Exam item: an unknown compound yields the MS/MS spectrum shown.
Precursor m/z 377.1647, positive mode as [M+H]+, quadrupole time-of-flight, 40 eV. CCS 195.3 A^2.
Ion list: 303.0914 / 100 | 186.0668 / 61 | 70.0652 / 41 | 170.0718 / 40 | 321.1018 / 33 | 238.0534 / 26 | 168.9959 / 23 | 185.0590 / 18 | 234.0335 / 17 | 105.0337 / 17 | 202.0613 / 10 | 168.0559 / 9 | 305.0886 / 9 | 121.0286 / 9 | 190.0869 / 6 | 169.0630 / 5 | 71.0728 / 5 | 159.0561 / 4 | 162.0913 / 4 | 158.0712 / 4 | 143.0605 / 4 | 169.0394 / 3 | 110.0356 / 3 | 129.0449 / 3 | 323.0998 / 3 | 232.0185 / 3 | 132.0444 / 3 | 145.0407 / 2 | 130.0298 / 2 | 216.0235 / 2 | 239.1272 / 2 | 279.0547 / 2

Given [M+H]+, one obtains M = 377.1647 - 1.0073 = 376.1574 Da.
Mass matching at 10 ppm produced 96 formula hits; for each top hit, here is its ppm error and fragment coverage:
C16H18F2N8O +0.7 ppm, 92%
C18H24N4O3S +1.4 ppm, 97%
C16H29N2O4PS -3.0 ppm, 95%
Record: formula C18H24N4O3S; mass accuracy +1.4 ppm; RDBE 9; chosen by fragment support.
Identify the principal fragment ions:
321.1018 C14H17N4O3S+, loss of C4H8
303.0914 C14H15N4O2S+, loss of C4H10O
238.0534 C11H12NO3S+, loss of C7H13N3
186.0668 C10H8N3O+, loss of C8H17NO2S
170.0718 C10H8N3+, loss of C8H17NO3S
168.9959 C7H5O3S+, loss of C11H20N4
70.0652 C4H8N+, loss of C14H17N3O3S; pyrrolinium (proline/pyrrolidine immonium)
The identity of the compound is CCC(C)n1nccc1NC(=O)c1cccc(S(=O)(=O)N2CCCC2)c1, formula C18H24N4O3S.
